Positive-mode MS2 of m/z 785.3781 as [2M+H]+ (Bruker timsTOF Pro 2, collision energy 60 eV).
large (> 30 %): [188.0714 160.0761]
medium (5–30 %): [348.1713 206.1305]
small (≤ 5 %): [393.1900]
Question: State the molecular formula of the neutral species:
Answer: C22H24N4O3
Question: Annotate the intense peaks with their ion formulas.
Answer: 348.1713 C21H22N3O2+, 206.1305 C11H16N3O+, 188.0714 C11H10NO2+, 160.0761 C10H10NO+
Question: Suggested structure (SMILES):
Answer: NC(=O)CN1CCc2ccc(NC(=O)CN3CCc4ccccc4C3=O)cc2C1
